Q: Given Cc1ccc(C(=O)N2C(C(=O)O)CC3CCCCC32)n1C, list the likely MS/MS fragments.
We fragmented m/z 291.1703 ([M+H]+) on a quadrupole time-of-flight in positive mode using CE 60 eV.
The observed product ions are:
mz,intensity
77.040,6
78.035,2
93.058,4
94.066,24
122.061,100
Collision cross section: 166.5
